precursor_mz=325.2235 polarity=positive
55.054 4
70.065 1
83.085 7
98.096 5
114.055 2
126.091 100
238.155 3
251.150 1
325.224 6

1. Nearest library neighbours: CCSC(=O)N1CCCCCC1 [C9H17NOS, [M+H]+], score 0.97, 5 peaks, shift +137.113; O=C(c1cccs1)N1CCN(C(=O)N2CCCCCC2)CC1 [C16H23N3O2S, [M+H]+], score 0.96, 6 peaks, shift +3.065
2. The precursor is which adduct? [M+H]+
3. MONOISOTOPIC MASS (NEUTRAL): 324.2161
4. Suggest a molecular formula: C16H28N4O3
5. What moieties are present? urea, piperazine, morpholine
6. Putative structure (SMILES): O=C(N1CCCCCC1)N1CCN(C(=O)N2CCOCC2)CC1
7. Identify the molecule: 1-{[4-(4-morpholinylcarbonyl)-1-piperazinyl]carbonyl}azepane
8. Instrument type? Orbitrap ID-X
9. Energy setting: NCE 30%
